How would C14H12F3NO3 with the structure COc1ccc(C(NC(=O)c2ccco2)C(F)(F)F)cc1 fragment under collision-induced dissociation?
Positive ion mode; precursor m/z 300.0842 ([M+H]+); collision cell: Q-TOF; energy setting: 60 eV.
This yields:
idx,m/z,RelativeIntensity (%),Annotation
1,139.056,100,
2,109.045,8,
3,189.053,8,C9H8F3O+
4,96.037,7,
5,91.055,5,C7H7+
6,124.032,2,
Ion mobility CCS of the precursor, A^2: 159.9
